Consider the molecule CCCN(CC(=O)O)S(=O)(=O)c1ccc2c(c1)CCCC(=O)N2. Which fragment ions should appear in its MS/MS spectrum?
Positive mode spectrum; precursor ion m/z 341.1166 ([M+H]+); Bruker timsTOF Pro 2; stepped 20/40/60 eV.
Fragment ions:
224.038 100 C10H10NO3S+
341.117 75 C15H21N2O5S+
160.076 37 C10H10NO+
161.084 35 C10H11NO+
143.074 30 C10H9N+
118.066 28 C8H8N+
132.081 26 C9H10N+
115.055 22 C9H7+
117.058 20 C8H7N+
148.076 18 C9H10NO+
176.071 18
133.065 14
Ion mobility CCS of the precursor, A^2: 184.3
